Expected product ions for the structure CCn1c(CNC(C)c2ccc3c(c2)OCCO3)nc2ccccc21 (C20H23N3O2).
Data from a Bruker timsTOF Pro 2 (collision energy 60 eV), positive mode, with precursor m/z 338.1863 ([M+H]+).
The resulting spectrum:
**intense (over 30%)** 91.0547 [C7H7+],163.0760 [C10H11O2+]
**moderate (5 to 30%)** 65.0392 [C5H5+],107.0497 [C7H7O+],117.0703 [C9H9+],119.0497 [C8H7O+],131.0609 [C8H7N2+],159.0924 [C10H11N2+]
**faint (up to 5%)** 77.0390 [C6H5+],79.0548 [C6H7+],135.0445 [C8H7O2+],137.0600 [C8H9O2+]
Collision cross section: 173.1
